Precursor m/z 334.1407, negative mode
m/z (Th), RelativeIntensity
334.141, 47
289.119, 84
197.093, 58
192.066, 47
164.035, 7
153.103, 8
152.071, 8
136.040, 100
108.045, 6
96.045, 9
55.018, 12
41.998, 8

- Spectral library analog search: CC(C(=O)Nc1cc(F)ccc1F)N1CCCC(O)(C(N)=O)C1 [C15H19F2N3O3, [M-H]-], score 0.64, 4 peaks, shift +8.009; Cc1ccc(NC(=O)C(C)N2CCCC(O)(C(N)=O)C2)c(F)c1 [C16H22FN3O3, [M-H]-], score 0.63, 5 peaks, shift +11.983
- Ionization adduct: [M-H]-
- Elemental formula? C16H21N3O5
- Detected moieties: amide; alcohol; tertiary amine; benzene ring; piperidine
- Can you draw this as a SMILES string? c1(NC(=O)C(C)N2CCCC(O)(C(N)=O)C2)ccc2c(c1)OCO2
- Instrument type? Orbitrap ID-X
- Which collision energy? 30% (normalized)
